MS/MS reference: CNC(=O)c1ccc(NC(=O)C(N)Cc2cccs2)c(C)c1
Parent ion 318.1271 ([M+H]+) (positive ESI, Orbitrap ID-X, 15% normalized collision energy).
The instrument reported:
126.0372 32 C6H8NS+
165.1024 100 C9H13N2O+
220.1084 25 C11H14N3O2+
301.1012 11 C16H17N2O2S+
318.1275 13 C16H20N3O2S+
